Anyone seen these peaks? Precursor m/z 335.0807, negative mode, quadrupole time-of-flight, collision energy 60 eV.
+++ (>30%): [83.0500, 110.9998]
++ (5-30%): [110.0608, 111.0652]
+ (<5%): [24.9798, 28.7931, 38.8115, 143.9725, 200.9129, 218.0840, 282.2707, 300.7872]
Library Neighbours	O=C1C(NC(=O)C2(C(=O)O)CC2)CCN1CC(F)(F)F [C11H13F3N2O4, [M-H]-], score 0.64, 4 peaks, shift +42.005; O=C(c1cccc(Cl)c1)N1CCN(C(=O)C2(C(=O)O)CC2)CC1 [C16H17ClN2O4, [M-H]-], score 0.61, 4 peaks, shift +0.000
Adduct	[M-H]-
Candidate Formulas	C16H17ClN2O4 (+0.9 ppm), C10H20F3N2O3PS (-1.4 ppm), C13H18ClFN2O5 (-2.5 ppm); 94 CHNOPSFCl formulas within 10 ppm
Formula	C16H17ClN2O4
Fragments	110.9998 C6H4Cl-; 110.0608 C6H8NO-; 83.0500 C5H7O-
Rdbe	9
Groups	carboxylic acid, amide, benzene ring, piperazine, aryl chloride
Smiles	O=C(c1ccc(Cl)cc1)N1CCN(C(=O)C2(C(=O)O)CC2)CC1
